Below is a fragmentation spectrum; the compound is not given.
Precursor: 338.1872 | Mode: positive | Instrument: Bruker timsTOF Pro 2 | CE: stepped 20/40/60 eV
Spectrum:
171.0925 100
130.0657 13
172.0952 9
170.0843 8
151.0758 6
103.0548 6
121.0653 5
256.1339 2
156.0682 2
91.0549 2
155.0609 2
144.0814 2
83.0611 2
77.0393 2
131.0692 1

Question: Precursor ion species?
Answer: [M+H]+
Question: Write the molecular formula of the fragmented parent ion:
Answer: C20H24N3O2+
Question: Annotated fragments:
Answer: 171.0925 C11H11N2+, 170.0843 C11H10N2+, 130.0657 C9H8N+
Question: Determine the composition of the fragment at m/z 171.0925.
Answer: C11H11N2+
Question: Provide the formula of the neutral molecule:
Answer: C20H23N3O2
Question: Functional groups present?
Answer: methoxy; secondary amine; benzene ring; imidazole
Question: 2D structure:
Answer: COc1ccc(OC)c(CNC(c2ccccc2)c2nccn2C)c1
